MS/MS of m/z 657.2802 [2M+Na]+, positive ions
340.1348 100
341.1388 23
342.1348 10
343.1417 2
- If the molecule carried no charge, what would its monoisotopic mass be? 317.1449
- What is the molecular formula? C18H23NO2S
- Molecular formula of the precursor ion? C36H46N2NaO4S2+
- Instrument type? Bruker timsTOF Pro 2
- Energy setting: 20 eV
- Collision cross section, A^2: 246.2
